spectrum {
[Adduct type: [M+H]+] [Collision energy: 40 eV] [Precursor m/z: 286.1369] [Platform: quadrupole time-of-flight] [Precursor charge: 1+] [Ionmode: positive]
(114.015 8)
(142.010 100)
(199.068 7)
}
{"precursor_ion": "C13H18F2N3O2+", "fragments": "199.068 C9H9F2N2O+, 142.010 C6H2F2NO+, 114.015 C5H2F2N+", "neutral_losses": "C4H9NO (morpholine) to 199.068", "formula": "C13H17F2N3O2", "smiles": "CC(CNC(=O)c1c(F)cncc1F)N1CCOCC1"}
